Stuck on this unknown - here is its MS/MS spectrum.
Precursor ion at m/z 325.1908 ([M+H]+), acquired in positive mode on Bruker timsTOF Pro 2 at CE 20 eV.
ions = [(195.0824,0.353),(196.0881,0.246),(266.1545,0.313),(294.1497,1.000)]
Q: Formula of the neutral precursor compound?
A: C20H24N2O2
Q: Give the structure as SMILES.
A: CNC(=O)C(C)(C)CNC(=O)c1ccccc1-c1ccccc1C
